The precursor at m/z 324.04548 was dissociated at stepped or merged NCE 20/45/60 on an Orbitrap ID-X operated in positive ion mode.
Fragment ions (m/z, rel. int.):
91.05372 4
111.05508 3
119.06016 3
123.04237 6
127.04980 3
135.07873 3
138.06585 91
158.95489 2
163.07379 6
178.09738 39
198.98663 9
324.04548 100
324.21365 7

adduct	[M+H]+
formula	C12H14BrN5O
name	2-{3-[(4-bromo-1H-pyrazol-1-yl)methyl]azetidin-1-yl}-5-methoxypyrimidine
smiles	COc1cnc(N2CC(Cn3cc(Br)cn3)C2)nc1
